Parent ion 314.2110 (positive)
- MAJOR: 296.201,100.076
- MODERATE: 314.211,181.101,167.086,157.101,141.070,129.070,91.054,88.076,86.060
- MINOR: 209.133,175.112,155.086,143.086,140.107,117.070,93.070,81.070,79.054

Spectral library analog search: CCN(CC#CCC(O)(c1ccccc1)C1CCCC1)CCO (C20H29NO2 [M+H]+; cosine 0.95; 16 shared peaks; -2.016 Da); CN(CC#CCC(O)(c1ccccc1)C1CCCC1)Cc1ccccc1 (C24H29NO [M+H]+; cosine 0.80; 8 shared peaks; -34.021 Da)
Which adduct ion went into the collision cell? [M+H]+
Assigned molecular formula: C20H27NO2
In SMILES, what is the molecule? C1CN(CC#CCC(O)(c2ccccc2)C2CCCC2)CCO1
MS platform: Orbitrap ID-X
Energy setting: NCE 30
